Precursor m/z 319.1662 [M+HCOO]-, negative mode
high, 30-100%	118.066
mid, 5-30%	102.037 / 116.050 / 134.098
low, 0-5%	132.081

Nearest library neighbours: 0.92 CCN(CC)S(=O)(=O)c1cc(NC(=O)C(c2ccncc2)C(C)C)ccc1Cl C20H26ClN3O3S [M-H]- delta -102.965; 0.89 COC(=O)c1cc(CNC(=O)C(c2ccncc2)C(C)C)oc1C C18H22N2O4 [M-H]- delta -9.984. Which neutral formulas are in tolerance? C16H22N2O2 (-0.5 ppm), C11H23ClN6 (+2.6 ppm), C13H23FN2O3 (-4.6 ppm), C9H19FN8O (+5.1 ppm); 10 CHNOPSFCl formulas within 10 ppm. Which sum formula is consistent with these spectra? C16H22N2O2. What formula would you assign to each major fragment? 134.098 C9H12N-; 118.066 C8H8N-; 116.050 C8H6N-. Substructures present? amide; pyridine. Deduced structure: CC(C)C(C(=O)NC1CC2CCC1O2)c1cccnc1. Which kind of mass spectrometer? Bruker timsTOF Pro 2. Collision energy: 60 eV. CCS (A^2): 174.8.
